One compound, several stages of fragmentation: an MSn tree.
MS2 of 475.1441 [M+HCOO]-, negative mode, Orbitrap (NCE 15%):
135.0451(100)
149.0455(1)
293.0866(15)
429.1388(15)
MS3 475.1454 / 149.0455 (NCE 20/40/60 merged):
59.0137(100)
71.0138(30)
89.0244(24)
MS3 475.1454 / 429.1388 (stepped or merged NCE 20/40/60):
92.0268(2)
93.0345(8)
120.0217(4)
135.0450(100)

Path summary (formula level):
C20H27O13-, minus C15H18O8 gives C5H9O5-
C20H27O13-, minus CH2O2 gives C19H25O11-
{"formula": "C19H26O11", "name": "Bungeiside C", "smiles": "O(c1ccc(C(C)=O)cc1)C1OC(COC2OCC(O)C(O)C2O)C(O)C(O)C1O"}
